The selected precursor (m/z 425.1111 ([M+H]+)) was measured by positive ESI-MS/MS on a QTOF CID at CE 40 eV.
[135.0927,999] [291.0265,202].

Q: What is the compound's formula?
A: C18H16ClF3N6O
Q: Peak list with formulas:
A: 291.0265 C10H7ClF3N4O+
Q: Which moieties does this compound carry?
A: pyridine, pyrazole, trifluoromethyl, aryl chloride
Q: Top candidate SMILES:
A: Cn1ncc2c1CCCC2Nc1cnn(-c2ccc(C(F)(F)F)cn2)c(=O)c1Cl
